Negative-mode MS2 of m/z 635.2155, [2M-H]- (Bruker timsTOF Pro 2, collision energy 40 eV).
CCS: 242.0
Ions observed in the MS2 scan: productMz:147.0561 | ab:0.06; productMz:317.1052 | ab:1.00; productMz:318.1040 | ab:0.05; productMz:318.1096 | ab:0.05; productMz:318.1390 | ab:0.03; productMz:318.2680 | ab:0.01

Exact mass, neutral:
318.1117
Which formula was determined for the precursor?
C36H27N8O4-
MS2 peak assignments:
317.1052 C18H13N4O2-; 147.0561 C8H7N2O-
Annotate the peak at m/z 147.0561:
C8H7N2O-
Molecular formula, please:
C18H14N4O2
Ring/double-bond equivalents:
14
Which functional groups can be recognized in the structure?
amide, benzene ring, pyridine, imidazole
In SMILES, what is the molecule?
Cn1c(=O)[nH]c2ccc(C(=O)Nc3cnc4ccccc4c3)cc21
